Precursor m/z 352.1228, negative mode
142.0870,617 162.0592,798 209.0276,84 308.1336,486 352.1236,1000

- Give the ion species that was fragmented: [M-H]-
- From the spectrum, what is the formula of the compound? C17H23NO5S
- What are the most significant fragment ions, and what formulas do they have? 308.1336 C16H22NO3S-; 209.0276 C10H9O3S-; 162.0592 C6H12NO2S-; 142.0870 C7H12NO2-
- Which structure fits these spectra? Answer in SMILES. O=C(O)CC1CCCCN1S(=O)(=O)CCc1ccc2c(c1)CCO2
- MS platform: Bruker timsTOF Pro 2
- Which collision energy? 20 eV
- Collision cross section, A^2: 182.4
